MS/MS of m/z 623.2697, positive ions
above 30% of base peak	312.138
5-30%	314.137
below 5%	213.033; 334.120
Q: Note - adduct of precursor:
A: [2M+H]+
Q: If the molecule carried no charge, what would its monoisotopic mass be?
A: 311.1304
Q: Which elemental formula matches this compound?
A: C14H21N3O3S
Q: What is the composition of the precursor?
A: C28H43N6O6S2+
Q: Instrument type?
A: Bruker timsTOF Pro 2
Q: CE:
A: 40 eV
Q: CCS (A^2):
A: 240.8
